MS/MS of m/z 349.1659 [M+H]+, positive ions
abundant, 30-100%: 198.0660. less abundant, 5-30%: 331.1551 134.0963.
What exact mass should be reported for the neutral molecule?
348.1586
Formula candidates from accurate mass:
C20H20N4O2 (0.0 ppm), C12H24N6O4S (+1.9 ppm), C17H26F2O3S (+4.5 ppm); 31 CHNOPSFCl formulas within 5 ppm
Formula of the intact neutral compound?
C20H20N4O2
Can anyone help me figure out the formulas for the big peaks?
331.1551 C20H19N4O+, 198.0660 C11H8N3O+, 134.0963 C9H12N+
In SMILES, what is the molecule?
CC(NC(=O)c1ccc(Nc2ncccn2)cc1)C(O)c1ccccc1
Instrument:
Orbitrap ID-X
Collision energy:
NCE 20%
